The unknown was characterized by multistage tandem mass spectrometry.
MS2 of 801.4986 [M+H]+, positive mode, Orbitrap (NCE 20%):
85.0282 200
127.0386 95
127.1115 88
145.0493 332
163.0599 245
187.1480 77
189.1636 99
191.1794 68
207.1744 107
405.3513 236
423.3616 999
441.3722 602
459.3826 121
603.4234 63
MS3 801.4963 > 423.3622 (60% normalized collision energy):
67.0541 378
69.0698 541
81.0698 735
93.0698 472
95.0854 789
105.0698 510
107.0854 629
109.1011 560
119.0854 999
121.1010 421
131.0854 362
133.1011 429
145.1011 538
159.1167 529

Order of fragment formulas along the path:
C42H73O14+ -(C12H26O13)-> C30H47O+
Q: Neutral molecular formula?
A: C42H72O14
Q: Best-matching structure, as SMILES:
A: CC(CCC(OC1OC(COC2OC(CO)C(O)C(O)C2O)C(O)C(O)C1O)C(C)(C)O)C1CCC2(C)C3CC=C4C(CCC(O)C4(C)C)C3(C)C(O)CC12C
Q: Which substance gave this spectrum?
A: Mogroside IIA1
